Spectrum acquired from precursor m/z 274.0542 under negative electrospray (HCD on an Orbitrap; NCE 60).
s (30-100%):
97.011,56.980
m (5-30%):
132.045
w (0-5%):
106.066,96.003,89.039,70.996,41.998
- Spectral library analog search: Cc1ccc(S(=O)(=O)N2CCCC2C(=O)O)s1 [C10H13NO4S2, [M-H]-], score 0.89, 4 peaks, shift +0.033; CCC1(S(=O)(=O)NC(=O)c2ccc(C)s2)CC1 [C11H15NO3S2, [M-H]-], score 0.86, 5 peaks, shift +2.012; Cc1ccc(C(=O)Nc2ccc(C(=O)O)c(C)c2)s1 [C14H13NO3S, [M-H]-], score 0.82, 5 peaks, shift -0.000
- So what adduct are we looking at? [M-H]-
- Anyone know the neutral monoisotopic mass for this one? 275.0616
- Which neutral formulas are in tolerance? C14H13NO3S (-0.5 ppm), C14H11ClFN3 (-3.9 ppm), C7H16ClFN3O3P (+4.7 ppm); 19 CHNOPSFCl formulas within 5 ppm
- Which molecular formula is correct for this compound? C14H13NO3S
- Precursor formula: C14H12NO3S-
- Which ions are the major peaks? 132.045 C8H6NO-; 97.011 C5H5S-; 41.998 CNO-
- Best-matching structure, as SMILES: Cc1cc(NC(=O)c2cscc2C)ccc1C(=O)O
